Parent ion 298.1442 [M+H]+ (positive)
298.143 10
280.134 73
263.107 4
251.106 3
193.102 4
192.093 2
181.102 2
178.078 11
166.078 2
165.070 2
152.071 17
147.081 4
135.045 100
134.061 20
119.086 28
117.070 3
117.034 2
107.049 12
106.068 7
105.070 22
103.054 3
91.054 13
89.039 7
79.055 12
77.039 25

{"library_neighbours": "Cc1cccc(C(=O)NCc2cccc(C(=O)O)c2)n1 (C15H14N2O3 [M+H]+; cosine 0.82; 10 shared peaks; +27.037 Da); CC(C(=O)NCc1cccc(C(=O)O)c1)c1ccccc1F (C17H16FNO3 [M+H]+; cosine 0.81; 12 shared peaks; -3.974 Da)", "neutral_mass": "297.1365", "formula": "C18H19NO3", "precursor_ion": "C18H20NO3+", "groups": "carboxylic acid, amide, benzene ring", "name": "3-{[3-(3-methylphenyl)propanamido]methyl}benzoic acid", "smiles": "Cc1cccc(CCC(=O)NCc2cccc(C(=O)O)c2)c1", "instrument": "Bruker timsTOF Pro 2", "collision_energy": "stepped 20/40/60 eV", "ccs": "173.0"}
